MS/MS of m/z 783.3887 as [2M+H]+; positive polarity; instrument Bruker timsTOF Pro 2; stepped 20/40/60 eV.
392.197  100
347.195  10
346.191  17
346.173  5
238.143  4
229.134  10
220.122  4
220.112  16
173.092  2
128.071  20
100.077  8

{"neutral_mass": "391.1896", "formula": "C23H25N3O3", "fragments": "392.197 C23H26N3O3+; 346.191 C22H24N3O+; 128.071 C6H10NO2+", "smiles": "O=C(CN1CCCC1C(=O)O)NCC(c1ccccc1)c1c[nH]c2ccccc12"}
